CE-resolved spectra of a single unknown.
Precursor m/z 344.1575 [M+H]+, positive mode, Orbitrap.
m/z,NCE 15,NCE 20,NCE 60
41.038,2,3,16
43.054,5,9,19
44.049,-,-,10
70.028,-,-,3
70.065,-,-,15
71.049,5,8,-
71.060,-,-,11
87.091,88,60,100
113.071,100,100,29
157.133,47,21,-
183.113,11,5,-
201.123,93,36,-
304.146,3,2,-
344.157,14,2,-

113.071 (C5H9N2O+) is most intense at low collision energy but is overtaken by 87.091 (C4H11N2+) at high collision energy.
{"formula": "C16H20F3N3O2", "smiles": "CC(C)C(=O)N1CCN(C(=O)Nc2ccccc2C(F)(F)F)CC1"}
